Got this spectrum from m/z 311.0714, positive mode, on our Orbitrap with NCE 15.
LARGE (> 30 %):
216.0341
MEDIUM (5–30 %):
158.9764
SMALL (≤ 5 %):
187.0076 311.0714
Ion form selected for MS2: [M+H]+. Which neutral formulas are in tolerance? C15H16Cl2N2O (+0.5 ppm), C16H13F3OS (+0.7 ppm), C12H12FN4O3P (+3.3 ppm), C15H12F2O5 (-3.7 ppm); 39 CHNOPSFCl formulas within 5 ppm. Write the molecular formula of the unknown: C15H16Cl2N2O. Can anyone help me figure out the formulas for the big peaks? 216.0341 C10H12Cl2N+; 158.9764 C7H5Cl2+. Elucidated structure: CC(CNCc1ccc(Cl)c(Cl)c1)Oc1ccccn1.
